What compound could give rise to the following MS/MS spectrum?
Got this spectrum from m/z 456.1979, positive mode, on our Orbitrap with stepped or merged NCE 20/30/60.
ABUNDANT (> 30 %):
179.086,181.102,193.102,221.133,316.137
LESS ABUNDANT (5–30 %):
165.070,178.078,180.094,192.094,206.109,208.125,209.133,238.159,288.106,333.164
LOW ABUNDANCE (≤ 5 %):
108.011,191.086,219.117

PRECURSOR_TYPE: [M+NH4]+
Neutral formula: C21H30N2O4S2
Structural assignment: CC(CNS(=O)(=O)C(C)C)c1ccc(-c2ccc(CCNS(C)(=O)=O)cc2)cc1
Which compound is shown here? Mibampator
